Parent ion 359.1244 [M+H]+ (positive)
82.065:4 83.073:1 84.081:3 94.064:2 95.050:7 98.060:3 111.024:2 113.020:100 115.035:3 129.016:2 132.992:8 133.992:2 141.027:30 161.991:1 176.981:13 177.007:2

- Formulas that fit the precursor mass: C19H22N2OS2 (-0.6 ppm), C16H20F2N2O3S (+2.4 ppm), C14H24ClFO7 (-6.5 ppm), C18H21ClF2O3 (+6.7 ppm); 101 CHNOPSFCl formulas within 10 ppm
- Give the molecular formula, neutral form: C16H20F2N2O3S
- Tentative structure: O=C(NCC1CC1)C1(NS(=O)(=O)c2cccc(F)c2F)CCCC1
- Instrument: Bruker timsTOF Pro 2
- Collision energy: 60 eV
- Collision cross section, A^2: 177.6
